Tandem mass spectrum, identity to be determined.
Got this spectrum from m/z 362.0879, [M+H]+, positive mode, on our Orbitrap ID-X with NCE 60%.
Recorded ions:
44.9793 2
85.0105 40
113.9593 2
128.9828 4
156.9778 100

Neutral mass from [M+H]+: 362.0879 - 1.0073 = 361.0806 Da.
Candidates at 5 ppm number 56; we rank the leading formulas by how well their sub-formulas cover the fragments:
C18H19NO3S2 0.0 ppm, 100%
C13H20ClN5OS2 +2.3 ppm, 100%
C12H20N5O2PS2 +2.8 ppm, 100%
Parsimony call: C18H19NO3S2 (0.0 ppm, RDBE 10) beats C13H20ClN5OS2, which covers the fragments equally but needs more heteroatom kinds.
Fragments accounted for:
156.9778 C6H5OS2+, loss of C12H15NO2
128.9828 C5H5S2+, loss of C13H15NO3
85.0105 C4H5S+, loss of C14H15NO3S
The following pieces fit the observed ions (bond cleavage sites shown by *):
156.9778 *C(=O)c1ccc(SC)s1
128.9828 *c1ccc(SC)s1
85.0105 *c1ccc(*)s1
Compound: CCOC(=O)C1Cc2ccccc2CN1C(=O)c1ccc(SC)s1; Formula: C18H19NO3S2
